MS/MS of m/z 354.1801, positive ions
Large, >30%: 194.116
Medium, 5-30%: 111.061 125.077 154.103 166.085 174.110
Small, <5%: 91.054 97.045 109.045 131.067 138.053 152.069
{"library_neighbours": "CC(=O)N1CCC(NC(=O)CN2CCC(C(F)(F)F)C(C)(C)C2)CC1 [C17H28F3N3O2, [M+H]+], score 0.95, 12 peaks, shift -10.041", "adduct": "[M+H]+", "neutral_mass": "353.1715", "candidate_formulas": "C8H23F4N9S (-1.4 ppm), C18H22F3N3O (+3.8 ppm), C15H26F3N3OS (-5.8 ppm), C15H23N5O5 (+8.2 ppm); 45 CHNOPSFCl formulas within 10 ppm", "formula": "C18H22F3N3O", "precursor_ion": "C18H23F3N3O+", "fragments": "194.116 C9H15F3N+; 174.110 C9H14F2N+; 166.085 C7H11F3N+; 125.077 C8H10F+; 111.061 C7H8F+", "rdbe": "8", "smiles": "Cn1c(CN2CCC(C(F)(F)F)C(C)(C)C2)nc2ccccc2c1=O", "name": "2-{[3,3-dimethyl-4-(trifluoromethyl)piperidin-1-yl]methyl}-3-methyl-3,4-dihydroquinazolin-4-one", "instrument": "Bruker timsTOF Pro 2", "collision_energy": "60 eV", "ccs": "179.0"}
